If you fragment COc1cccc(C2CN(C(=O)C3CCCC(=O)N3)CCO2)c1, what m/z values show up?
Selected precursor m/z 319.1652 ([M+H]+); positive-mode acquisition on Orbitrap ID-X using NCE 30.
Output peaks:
(44.050, 9.3%)(C2H6N+) (72.044, 7.3%)(C3H6NO+) (98.060, 89.0%)(C5H8NO+) (176.107, 4.2%)(C11H14NO+) (194.117, 100.0%)(C11H16NO2+) (197.092, 34.9%)(C9H13N2O3+) (222.113, 5.1%)(C12H16NO3+) (230.117, 6.8%)(C14H16NO2+) (319.165, 5.6%)(C17H23N2O4+)
